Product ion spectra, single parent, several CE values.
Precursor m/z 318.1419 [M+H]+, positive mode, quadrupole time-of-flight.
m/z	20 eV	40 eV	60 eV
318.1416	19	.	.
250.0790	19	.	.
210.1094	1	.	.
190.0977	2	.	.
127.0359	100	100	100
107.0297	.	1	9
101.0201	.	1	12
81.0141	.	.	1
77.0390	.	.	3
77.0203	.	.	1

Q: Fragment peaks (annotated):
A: 250.0790 C12H10F2N3O+, 127.0359 C7H5F2+
Q: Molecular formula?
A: C17H17F2N3O
Q: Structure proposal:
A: O=C(c1cnccn1)N(Cc1c(F)cccc1F)C1CCCC1
